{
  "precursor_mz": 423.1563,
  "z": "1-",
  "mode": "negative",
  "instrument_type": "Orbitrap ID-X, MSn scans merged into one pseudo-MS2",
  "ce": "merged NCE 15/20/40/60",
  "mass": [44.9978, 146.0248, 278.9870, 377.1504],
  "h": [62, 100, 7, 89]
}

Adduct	[M+HCOO]-
Candidate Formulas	C13H24FN6O4P (+0.1 ppm), C22H22N2O4 (+0.4 ppm), C17H25F3N2O2S (-2.1 ppm), C25H21F3 (-3.8 ppm), C15H19FN8O3 (+4.4 ppm); 49 CHNOPSFCl formulas within 5 ppm
Formula	C22H22N2O4
Smiles	CC(C)(C(=O)NCc1cccc2c1CCOC2)N1C(=O)c2ccccc2C1=O
